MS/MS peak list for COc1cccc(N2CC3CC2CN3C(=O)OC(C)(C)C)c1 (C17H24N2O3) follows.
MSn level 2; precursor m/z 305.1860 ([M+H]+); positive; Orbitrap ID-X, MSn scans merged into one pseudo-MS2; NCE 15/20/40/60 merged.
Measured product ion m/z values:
| 质荷比 | 相对强度 |
| --- | --- |
| 55.054 | 4 |
| 56.049 | 6 |
| 67.042 | 5 |
| 80.049 | 13 |
| 82.065 | 35 |
| 123.068 | 3 |
| 124.076 | 2 |
| 130.065 | 2 |
| 134.060 | 4 |
| 136.076 | 7 |
| 144.081 | 3 |
| 147.068 | 6 |
| 160.076 | 3 |
| 162.091 | 7 |
| 173.083 | 5 |
| 186.091 | 3 |
| 188.107 | 35 |
| 205.134 | 21 |
| 249.123 | 100 |
| 305.185 | 12 |
